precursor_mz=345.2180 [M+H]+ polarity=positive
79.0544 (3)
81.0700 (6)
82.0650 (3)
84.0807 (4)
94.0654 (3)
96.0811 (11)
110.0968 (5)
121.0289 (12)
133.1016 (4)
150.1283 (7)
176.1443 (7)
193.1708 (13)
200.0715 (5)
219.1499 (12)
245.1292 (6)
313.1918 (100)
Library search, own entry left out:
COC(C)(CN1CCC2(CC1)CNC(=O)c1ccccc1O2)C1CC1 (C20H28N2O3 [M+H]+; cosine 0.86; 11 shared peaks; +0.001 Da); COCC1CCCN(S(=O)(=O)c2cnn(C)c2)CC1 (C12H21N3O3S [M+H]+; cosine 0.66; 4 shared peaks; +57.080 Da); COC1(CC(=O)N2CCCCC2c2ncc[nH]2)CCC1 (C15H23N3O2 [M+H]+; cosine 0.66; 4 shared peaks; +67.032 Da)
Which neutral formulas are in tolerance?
C15H31F3N2OS (-0.6 ppm), C20H28N2O3 (+2.1 ppm), C19H33ClO3 (-3.2 ppm), C13H25FN8O2 (+6.6 ppm); 27 CHNOPSFCl formulas within 10 ppm
Which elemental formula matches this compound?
C20H28N2O3
Which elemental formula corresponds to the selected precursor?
C20H29N2O3+
Deduced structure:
c1cccc2c1OC1(CCN(CC3(OC)CCCC3)CC1)CNC2=O
Which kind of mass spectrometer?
Bruker timsTOF Pro 2
Energy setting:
40 eV
Collision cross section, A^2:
188.3
